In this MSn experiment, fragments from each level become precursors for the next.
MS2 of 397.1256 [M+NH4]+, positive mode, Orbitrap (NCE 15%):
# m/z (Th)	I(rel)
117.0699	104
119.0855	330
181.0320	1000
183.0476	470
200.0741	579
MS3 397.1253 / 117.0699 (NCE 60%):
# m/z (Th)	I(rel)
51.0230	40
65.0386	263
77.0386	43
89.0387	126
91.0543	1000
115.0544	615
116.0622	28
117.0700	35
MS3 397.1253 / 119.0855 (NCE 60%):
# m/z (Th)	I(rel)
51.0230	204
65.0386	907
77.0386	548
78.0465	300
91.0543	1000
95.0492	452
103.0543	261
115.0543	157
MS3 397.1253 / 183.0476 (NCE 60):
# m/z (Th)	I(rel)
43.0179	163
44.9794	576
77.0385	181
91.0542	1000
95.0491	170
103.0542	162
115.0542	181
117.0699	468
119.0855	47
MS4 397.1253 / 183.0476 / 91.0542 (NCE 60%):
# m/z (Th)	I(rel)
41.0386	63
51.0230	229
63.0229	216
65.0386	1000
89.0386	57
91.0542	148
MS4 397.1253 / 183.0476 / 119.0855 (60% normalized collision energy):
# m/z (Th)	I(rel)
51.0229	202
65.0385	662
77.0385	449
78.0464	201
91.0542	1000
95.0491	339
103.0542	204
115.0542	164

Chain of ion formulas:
C18H25N2O4S2+, minus C9H16N2O4S2 gives C9H9+
C18H25N2O4S2+, minus C9H14N2O4S2 gives C9H11+
C18H25N2O4S2+, minus C9H14N2O2S gives C9H11O2S+, minus C2H4O2S gives C7H7+
C18H25N2O4S2+, minus C9H14N2O2S gives C9H11O2S+, minus O2S gives C9H11+
1. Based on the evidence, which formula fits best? C18H21NO4S2
2. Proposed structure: Cc1ccc(CCS(=O)(=O)NC2CS(=O)(=O)Cc3ccccc32)cc1
